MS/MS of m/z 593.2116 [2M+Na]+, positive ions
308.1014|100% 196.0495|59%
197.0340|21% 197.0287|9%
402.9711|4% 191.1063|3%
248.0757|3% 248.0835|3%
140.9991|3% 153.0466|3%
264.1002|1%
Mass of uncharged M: 285.1113
Elemental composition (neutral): C15H15N3O3
Assigned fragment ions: 308.1014 C15H15N3NaO3+, 248.0835 C15H10N3O+, 196.0495 C11H6N3O+
Detected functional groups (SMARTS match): carboxylic acid; amide; pyridine
Best-matching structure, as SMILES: O=C(O)CC1(NC(=O)c2ccc3cccnc3n2)CCC1
MS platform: Bruker timsTOF Pro 2
Collision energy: 60 eV
CCS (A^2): 226.1
